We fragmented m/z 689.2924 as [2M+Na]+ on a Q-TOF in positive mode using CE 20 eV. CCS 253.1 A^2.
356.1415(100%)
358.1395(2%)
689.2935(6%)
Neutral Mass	333.1511
Formula	C17H23N3O2S
